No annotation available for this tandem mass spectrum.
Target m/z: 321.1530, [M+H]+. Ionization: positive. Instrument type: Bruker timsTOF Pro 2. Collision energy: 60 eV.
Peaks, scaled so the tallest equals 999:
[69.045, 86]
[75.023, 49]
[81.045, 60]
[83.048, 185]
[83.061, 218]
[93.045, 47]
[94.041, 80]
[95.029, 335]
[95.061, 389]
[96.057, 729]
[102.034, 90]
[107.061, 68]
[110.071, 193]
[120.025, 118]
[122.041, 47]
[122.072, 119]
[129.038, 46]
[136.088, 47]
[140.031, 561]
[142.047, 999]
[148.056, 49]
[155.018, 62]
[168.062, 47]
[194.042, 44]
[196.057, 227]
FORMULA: C16H18F2N4O
SMILES: CCCn1cc(NC2CCN(c3c(F)cccc3F)C2=O)cn1
NAME: 1-(2,6-difluorophenyl)-3-[(1-propyl-1H-pyrazol-4-yl)amino]pyrrolidin-2-one
